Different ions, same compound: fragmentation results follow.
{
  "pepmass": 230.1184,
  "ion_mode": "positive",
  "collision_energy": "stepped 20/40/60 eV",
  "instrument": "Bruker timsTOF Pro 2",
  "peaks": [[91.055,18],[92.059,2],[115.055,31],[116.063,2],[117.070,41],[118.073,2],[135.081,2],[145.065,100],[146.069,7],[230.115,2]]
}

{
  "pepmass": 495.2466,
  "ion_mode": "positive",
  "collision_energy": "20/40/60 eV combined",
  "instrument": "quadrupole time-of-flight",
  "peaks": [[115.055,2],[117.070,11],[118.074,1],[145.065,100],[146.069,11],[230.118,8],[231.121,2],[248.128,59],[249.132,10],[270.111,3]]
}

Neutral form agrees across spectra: 247.1217 from 230.1184 as [M+H-H2O]+, 247.1197 from 495.2466 as [2M+H]+.
What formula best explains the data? C14H17NO3. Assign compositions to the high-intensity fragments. from the [2M+H]+ precursor, 248.128 C14H18NO3+; 230.118 C14H16NO2+; 145.065 C10H9O+; 117.070 C9H9+. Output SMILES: C(NC(=O)c1cccc2c1CCC2)C(C)C(=O)O.
